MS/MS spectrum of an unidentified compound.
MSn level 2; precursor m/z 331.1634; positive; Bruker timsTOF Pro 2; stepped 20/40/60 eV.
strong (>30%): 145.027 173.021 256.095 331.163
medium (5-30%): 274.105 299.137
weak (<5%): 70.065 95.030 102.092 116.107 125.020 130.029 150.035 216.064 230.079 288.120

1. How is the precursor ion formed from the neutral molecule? [M+H]+
2. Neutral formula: C16H21F3N2O2
3. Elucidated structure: COCCN1CCN(C(=O)c2ccccc2C(F)(F)F)CC1C
